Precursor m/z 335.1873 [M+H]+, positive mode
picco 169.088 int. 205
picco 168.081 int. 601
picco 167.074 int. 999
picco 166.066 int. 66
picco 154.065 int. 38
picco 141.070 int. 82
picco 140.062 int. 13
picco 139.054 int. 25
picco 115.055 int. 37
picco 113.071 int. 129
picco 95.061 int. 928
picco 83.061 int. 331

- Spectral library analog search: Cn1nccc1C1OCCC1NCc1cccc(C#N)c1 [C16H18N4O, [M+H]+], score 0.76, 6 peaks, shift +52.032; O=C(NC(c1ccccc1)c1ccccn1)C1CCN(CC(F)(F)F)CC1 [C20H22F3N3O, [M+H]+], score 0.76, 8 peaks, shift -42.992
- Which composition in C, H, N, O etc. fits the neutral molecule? C20H22N4O
- Elemental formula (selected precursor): C20H23N4O+
- What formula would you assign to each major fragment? 169.088 C12H11N+, 168.081 C12H10N+, 167.074 C12H9N+, 166.066 C12H8N+, 154.065 C11H8N+, 113.071 C5H9N2O+, 95.061 C5H7N2+, 83.061 C4H7N2+
- Does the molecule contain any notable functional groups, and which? secondary amine; benzene ring; pyridine; pyrazole
- Molecular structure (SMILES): Cn1nccc1C1OCCC1NCc1cccc(-c2cccnc2)c1
- Which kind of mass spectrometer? Bruker timsTOF Pro 2
- Which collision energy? 60 eV
- Collision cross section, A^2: 174.9
